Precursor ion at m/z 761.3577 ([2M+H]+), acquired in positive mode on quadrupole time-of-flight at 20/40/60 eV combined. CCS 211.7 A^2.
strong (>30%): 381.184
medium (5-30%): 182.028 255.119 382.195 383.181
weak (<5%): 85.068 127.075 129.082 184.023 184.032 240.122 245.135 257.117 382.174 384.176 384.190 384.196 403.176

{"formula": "C19H28N2O4S", "fragments": "381.184 C19H29N2O4S+; 182.028 C8H8NO2S+", "groups": "amide; sulfonamide; benzene ring", "smiles": "C1CN(C(=O)CC2CCCCO2)c2ccc(S(=O)(=O)N(CC)CC)cc21"}
